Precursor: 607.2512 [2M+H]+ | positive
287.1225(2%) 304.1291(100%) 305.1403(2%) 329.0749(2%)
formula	C15H17N3O4
instrument	Bruker timsTOF Pro 2
collision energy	20 eV
ccs	286.4
